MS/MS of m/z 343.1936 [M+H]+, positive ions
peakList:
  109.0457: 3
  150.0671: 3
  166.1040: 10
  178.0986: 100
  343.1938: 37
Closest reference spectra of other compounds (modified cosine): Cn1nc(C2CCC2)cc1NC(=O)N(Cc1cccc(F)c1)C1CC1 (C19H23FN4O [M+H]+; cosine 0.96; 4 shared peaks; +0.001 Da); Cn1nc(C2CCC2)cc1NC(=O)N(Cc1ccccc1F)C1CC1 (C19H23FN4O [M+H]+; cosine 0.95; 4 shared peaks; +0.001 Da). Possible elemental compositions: C13H31ClN4O2S (+2.0 ppm), C19H23FN4O (+2.1 ppm), C19H31FS2 (+3.5 ppm), C16H33ClFO2P (-8.0 ppm); 42 CHNOPSFCl formulas within 10 ppm. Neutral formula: C19H23FN4O. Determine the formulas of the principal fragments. 178.0986 C9H12N3O+; 166.1040 C10H13FN+. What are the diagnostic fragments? 109.0457 = fluorobenzyl. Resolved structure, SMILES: C1CCC1c1cc(NC(=O)N(Cc2ccc(F)cc2)C2CC2)n(C)n1. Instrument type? Bruker timsTOF Pro 2. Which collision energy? 20 eV. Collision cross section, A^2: 189.6.
